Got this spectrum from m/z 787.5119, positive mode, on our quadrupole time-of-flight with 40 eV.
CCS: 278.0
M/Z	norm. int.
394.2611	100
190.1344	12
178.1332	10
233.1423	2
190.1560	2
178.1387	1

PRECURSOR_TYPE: [2M+H]+
Chemical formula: C23H31N5O
Canonical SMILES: CN1CCN(c2ccc(CNC(=O)N3CCC(Cc4ccccc4)C3)cn2)CC1
Annotated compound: 3-benzyl-N-{[6-(4-methylpiperazin-1-yl)pyridin-3-yl]methyl}pyrrolidine-1-carboxamide
